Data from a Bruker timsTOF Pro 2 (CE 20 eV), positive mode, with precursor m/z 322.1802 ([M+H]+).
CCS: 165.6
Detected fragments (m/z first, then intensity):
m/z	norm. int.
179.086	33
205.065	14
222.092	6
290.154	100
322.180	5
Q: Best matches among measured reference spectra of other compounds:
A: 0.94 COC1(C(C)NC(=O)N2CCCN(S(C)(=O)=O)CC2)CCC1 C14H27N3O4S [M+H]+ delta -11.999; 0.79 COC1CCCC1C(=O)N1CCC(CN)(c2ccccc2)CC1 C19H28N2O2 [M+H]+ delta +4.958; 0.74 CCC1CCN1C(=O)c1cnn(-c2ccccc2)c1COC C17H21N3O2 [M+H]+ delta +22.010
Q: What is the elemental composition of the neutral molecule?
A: C13H27N3O4S
Q: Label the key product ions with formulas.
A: 290.154 C12H24N3O3S+; 222.092 C7H16N3O3S+; 205.065 C7H13N2O3S+; 179.086 C6H15N2O2S+
Q: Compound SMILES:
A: CC(CC)(CNC(=O)N1CCCN(S(C)(=O)=O)CC1)OC
